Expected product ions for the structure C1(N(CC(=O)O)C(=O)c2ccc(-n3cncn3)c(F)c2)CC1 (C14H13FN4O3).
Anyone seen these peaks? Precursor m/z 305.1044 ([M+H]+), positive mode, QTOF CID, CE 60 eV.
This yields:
94.022 = 7 C6H3F+
108.025 = 5
109.035 = 16
117.045 = 5
136.044 = 22
149.052 = 14
163.055 = 100
